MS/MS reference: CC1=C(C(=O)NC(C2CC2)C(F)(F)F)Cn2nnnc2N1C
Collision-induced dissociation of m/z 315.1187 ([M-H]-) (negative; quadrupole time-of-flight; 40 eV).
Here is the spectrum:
m/z: 237.0601, y: 23.5
m/z: 232.0766, y: 32.9
m/z: 231.0693, y: 24.7
m/z: 217.0524, y: 21.8
m/z: 197.0466, y: 16.0
m/z: 158.0711, y: 20.5
m/z: 150.0787, y: 100.0, label: C6H8N5-
m/z: 122.0734, y: 39.3
